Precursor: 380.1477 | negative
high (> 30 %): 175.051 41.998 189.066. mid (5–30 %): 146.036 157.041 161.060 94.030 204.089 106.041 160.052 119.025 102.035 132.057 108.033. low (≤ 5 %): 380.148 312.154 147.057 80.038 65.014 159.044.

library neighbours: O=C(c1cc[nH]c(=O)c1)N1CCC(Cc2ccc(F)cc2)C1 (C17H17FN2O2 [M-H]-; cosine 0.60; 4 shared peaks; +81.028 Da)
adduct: [M-H]-
candidate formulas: C18H19N7O3 (+0.1 ppm), C12H26F3N3O5S (+1.2 ppm), C11H25F2N3O9 (-2.4 ppm); 41 CHNOPSFCl formulas within 5 ppm
formula: C18H19N7O3
groups: amide, methoxy, urea, benzene ring
smiles: O=C(NCc1cccc(C(N)=O)c1)Nc1ccc(OC)c(-n2nnnc2C)c1
instrument: Orbitrap ID-X, MSn scans merged into one pseudo-MS2
collision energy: merged NCE 20/30/40/60
